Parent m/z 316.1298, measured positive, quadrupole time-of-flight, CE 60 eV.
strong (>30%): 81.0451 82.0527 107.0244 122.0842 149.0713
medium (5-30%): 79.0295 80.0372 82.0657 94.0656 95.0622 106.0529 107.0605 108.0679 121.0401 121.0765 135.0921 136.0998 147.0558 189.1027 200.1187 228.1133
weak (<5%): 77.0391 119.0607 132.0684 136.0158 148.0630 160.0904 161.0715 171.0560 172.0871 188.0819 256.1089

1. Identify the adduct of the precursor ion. [M+H]+
2. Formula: C16H17N3O4
3. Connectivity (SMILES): COc1cc(NC(=O)c2cnc3n2CCCC3)ccc1C(=O)O
4. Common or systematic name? 4-{5H,6H,7H,8H-imidazo[1,2-a]pyridine-3-amido}-2-methoxybenzoic acid
